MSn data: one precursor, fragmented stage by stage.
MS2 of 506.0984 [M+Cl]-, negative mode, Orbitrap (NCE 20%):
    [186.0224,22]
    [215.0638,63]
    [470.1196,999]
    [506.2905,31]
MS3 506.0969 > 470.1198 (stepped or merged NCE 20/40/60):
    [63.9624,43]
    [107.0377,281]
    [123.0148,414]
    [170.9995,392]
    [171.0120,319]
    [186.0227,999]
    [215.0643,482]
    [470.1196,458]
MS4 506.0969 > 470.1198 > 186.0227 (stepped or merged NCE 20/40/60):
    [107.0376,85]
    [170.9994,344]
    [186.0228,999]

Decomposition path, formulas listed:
C23H25ClN3O4S2- -(ClH)-> C23H24N3O4S2- -(C16H16N2OS)-> C7H8NO3S-
What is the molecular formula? C23H25N3O4S2. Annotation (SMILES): COc1ccc(S(=O)(=O)NCCCC(=O)Nc2ccc(Sc3ccc(N)cc3)cc2)cc1. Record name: BI-6C9.
